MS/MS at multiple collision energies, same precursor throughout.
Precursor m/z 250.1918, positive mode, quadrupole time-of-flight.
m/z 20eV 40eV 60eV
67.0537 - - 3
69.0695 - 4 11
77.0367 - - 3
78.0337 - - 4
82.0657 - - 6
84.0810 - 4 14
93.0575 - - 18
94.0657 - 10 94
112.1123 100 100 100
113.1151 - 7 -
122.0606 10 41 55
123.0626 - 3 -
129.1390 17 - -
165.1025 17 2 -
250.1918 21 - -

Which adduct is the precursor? [M+H]+. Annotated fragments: 165.1025 C9H13N2O+; 129.1390 C7H17N2+; 122.0606 C7H8NO+; 112.1123 C7H14N+; 94.0657 C6H8N+; 93.0575 C6H7N+; 84.0810 C5H10N+; 69.0695 C5H9+. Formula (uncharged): C14H23N3O. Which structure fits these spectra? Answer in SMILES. Cc1ccc(O)c(CNCCN2CCCCC2)n1.
